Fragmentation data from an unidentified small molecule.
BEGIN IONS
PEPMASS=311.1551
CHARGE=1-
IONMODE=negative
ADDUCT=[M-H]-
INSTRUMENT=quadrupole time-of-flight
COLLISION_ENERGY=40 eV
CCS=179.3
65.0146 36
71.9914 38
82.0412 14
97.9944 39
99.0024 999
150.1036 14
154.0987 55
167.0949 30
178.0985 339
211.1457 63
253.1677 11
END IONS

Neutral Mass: 312.1620
Precursor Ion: C14H23N4O2S-
Fragments: 211.1457 C11H19N2O2-; 154.0987 C7H12N3O-; 99.0024 C3H3N2S-
Formula: C14H24N4O2S
Rdbe: 5
Groups: amide; tertiary amine; thiazole
Smiles: CC(C)CC(NC(=O)C(C)N(C)C)C(=O)Nc1nccs1
